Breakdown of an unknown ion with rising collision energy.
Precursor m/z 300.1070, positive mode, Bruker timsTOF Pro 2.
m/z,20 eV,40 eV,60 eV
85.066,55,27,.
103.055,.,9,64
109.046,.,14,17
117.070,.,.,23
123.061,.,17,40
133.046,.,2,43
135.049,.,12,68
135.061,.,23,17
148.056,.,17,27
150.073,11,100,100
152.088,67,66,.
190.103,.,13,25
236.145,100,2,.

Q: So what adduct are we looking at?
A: [M+H]+
Q: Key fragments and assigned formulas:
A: 152.088 C9H11FN+, 148.056 C9H7FN+, 135.061 C9H8F+, 135.049 C5H11O2S+, 133.046 C9H6F+, 123.061 C8H8F+, 117.070 C9H9+, 109.046 C7H6F+
Q: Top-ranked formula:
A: C14H18FNO3S
Q: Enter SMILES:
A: C1Cc2c(F)cccc2CN1S(=O)(=O)C1CCOC1C
